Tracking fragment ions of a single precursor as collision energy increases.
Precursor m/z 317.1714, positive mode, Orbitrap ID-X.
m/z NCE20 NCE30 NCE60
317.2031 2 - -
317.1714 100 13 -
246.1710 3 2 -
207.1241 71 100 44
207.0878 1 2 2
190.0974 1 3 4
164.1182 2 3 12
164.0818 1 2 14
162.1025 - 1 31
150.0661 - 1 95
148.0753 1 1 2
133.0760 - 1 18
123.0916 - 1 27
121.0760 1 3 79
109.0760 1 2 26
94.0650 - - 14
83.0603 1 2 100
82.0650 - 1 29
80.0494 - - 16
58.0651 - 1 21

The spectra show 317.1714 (C15H21N6O2+) as the strongest signal at low energy, with 83.0603 (C4H7N2+) taking its place at high energy.
The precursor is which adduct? [M+H]+. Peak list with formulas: 207.1241 C10H15N4O+, 164.1182 C9H14N3+, 164.0818 C8H10N3O+, 162.1025 C9H12N3+, 150.0661 C7H8N3O+, 133.0760 C8H9N2+, 123.0916 C7H11N2+, 121.0760 C7H9N2+. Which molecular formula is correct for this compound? C15H20N6O2. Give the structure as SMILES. CN1CC(NC(=O)c2nc(C3CC3)no2)C(c2cncn2C)C1.
